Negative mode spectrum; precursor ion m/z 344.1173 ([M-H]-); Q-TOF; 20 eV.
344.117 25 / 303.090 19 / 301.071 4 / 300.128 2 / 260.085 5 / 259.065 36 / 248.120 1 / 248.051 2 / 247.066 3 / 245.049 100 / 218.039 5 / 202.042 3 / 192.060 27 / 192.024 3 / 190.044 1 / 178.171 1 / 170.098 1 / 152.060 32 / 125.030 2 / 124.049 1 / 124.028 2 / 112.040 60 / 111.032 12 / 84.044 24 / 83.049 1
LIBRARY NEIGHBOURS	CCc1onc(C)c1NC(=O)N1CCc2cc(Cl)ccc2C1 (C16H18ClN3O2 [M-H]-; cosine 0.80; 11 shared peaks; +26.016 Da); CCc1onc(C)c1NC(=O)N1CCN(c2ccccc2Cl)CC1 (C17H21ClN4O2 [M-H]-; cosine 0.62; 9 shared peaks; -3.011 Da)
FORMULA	C18H20ClN3O2
NEUTRAL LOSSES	C2H3N (acetonitrile) to 303.090
NAME	4-(3-chlorophenyl)-N-(5-ethyl-3-methyl-1,2-oxazol-4-yl)-1,2,3,6-tetrahydropyridine-1-carboxamide
SMILES	C(=O)(Nc1c(C)noc1CC)N1CC=C(c2cccc(Cl)c2)CC1
